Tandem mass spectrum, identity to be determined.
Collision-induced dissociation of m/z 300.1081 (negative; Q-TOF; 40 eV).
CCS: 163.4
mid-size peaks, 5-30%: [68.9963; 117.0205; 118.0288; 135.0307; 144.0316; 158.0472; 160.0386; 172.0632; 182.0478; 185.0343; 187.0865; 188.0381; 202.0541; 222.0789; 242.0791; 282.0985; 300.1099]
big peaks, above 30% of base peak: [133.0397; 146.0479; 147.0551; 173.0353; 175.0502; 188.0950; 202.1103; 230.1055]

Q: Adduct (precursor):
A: [M-H]-
Q: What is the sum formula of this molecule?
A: C12H14F3N5O
Q: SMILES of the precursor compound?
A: CC1(C)CN(c2ncnc3nc[nH]c23)CC(C(F)(F)F)O1
